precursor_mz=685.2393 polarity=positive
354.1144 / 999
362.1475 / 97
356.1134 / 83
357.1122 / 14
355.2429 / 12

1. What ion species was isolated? [2M+Na]+
2. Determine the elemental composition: C18H21NO3S
3. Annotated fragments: 354.1144 C18H21NNaO3S+
4. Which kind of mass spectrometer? Bruker timsTOF Pro 2
5. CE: 20/40/60 eV combined
6. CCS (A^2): 263.9
